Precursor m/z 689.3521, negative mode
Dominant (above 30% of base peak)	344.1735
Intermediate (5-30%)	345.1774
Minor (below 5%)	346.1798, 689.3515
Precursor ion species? [2M-H]-. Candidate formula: C17H23N5O3. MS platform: Bruker timsTOF Pro 2. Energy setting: 20 eV. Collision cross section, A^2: 258.2.
